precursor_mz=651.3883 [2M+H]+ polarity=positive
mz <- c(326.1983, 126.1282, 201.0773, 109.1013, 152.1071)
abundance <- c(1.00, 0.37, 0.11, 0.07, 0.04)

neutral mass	325.1903
formula	C18H23N5O
precursor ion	C36H47N10O2+
name	N-{[3-(1H-1,2,4-triazol-1-yl)phenyl]methyl}-octahydro-1H-cyclopenta[b]pyridine-1-carboxamide
smiles	C(=O)(NCc1cccc(-n2cncn2)c1)N1CCCC2CCCC21
instrument	Bruker timsTOF Pro 2
collision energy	stepped 20/40/60 eV
ccs	258.6
